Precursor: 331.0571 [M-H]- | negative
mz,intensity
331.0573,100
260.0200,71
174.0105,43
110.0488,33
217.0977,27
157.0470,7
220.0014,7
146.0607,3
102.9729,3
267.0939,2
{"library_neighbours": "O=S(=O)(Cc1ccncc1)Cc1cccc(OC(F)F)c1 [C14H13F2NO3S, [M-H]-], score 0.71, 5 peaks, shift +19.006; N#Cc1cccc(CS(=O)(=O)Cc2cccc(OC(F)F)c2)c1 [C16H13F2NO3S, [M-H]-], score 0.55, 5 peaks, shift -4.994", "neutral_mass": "332.0642", "formula": "C13H14F2N2O4S", "fragments": "174.0105 C5H6N2O3S-; 157.0470 C8H7F2O-; 110.0488 C5H6N2O-", "groups": "sulfone; benzene ring", "smiles": "O=S(=O)(Cc1cccc(OC(F)F)c1)Cc1nnc(CC)o1", "instrument": "Bruker timsTOF Pro 2", "collision_energy": "20 eV", "ccs": "164.3"}
